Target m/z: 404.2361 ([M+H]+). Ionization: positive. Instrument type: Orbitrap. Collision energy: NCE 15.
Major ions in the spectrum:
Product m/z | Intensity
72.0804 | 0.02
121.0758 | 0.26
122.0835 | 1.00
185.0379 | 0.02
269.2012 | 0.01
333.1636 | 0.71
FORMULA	C22H33N3O2S
FRAGMENTS	333.1636 C18H25N2O2S+, 122.0835 C7H10N2+, 121.0758 C7H9N2+
GROUPS	tertiary amine; sulfonamide; benzene ring; pyrrolidine
SMILES	Cc1c(C)c(C)c(S(=O)(=O)NCC(c2cccn2C)N2CCCC2)c(C)c1C
